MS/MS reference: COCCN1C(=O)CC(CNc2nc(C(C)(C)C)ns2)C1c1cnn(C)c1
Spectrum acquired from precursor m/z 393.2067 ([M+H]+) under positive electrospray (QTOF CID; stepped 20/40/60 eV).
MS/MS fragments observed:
-----
318.1390=100 C15H20N5OS+
393.2075=60 C18H29N6O2S+
170.0754=43 C7H12N3S+
121.0768=35 C7H9N2+
224.1406=35 C11H18N3O2+
154.0872=35 C8H12NO2+
95.0612=23 C5H7N2+
204.1144=22 C11H14N3O+
-----
